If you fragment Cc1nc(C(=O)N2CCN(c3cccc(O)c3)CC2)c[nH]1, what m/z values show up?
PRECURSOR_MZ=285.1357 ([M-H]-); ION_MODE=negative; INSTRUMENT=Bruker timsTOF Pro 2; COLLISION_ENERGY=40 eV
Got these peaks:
-----
81.046 [24.0]
107.037 [13.6]
108.045 [15.5]
120.045 [32.8]
122.061 [9.2]
124.052 [4.5]
132.045 [4.2]
134.060 [22.6]
150.068 [5.4]
177.104 [100.0]
-----
